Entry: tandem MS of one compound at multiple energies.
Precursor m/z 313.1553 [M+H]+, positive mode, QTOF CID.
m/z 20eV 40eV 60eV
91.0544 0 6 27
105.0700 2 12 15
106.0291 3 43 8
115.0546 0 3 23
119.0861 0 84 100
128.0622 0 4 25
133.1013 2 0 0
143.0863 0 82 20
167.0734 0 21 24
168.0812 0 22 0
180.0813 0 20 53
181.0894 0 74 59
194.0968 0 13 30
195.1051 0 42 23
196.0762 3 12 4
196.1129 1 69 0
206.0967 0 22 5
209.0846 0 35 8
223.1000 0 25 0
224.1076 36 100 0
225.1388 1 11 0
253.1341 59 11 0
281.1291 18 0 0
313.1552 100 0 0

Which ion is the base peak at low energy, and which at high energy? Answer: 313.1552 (C18H21N2O3+) and 119.0861 (C9H11+), respectively.
formula	C18H20N2O3
smiles	O=C(NCC(C)c1cccc(C)c1)c1ccnc(C(=O)OC)c1
